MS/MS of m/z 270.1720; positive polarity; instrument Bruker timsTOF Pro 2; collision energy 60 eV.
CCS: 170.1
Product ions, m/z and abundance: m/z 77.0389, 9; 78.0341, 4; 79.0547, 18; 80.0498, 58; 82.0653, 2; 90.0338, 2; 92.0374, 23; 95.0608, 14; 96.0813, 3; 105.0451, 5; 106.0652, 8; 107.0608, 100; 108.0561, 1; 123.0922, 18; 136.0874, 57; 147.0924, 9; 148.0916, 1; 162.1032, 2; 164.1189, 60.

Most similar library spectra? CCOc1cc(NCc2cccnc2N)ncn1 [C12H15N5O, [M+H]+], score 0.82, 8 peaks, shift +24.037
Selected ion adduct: [M+H]+
Which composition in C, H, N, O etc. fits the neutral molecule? C15H19N5
Calculate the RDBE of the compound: 9
Enter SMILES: Cc1nc2c(c(NCc3ccc(N)nc3)n1)CCCC2
